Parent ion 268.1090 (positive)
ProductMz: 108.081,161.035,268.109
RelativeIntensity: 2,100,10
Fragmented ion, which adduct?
[M+H]+
Enter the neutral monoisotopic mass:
267.1008
Determine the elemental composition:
C15H13N3O2
What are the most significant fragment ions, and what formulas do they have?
161.035 C8H5N2O2+
Structural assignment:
CN(C(=O)c1cc(-c2ccco2)[nH]n1)c1ccccc1
Instrument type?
Bruker timsTOF Pro 2
Which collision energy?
20 eV
CCS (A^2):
156.4
